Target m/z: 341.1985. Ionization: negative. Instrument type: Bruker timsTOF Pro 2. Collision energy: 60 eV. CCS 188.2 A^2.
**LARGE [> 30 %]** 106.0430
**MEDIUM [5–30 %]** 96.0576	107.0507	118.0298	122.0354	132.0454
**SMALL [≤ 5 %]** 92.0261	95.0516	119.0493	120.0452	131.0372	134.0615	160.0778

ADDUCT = [M-H]-
NEUTRAL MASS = 342.2056
FORMULA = C19H26N4O2
GROUPS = phenol, urea, benzene ring, pyrazole
SMILES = C(C)(C)(C)n1nc(C)cc1NC(=O)N(Cc1cccc(O)c1)C1CC1
